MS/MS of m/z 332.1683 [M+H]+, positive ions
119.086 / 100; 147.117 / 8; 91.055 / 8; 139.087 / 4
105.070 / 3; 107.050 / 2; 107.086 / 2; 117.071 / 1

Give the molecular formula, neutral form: C19H25NO2S
What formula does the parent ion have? C19H26NO2S+
Which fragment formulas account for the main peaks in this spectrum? 147.117 C11H15+; 119.086 C9H11+; 105.070 C8H9+; 91.055 C7H7+
Assigned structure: Cc1ccc(CC(C)NCc2ccc(S(C)(=O)=O)cc2)c(C)c1
Instrument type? Bruker timsTOF Pro 2
Energy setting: 40 eV
CCS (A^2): 177.0
